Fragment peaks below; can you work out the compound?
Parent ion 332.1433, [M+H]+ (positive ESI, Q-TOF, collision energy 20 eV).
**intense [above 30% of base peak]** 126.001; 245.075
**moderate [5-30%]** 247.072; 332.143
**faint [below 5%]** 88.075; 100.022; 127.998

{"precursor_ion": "C17H22N3O2S+", "neutral_losses": "C4H9NO (morpholine) to 245.075", "formula": "C17H21N3O2S", "rdbe": "9", "smiles": "c1ccc(C(CNC(=O)c2scnc2C)N2CCOCC2)cc1"}
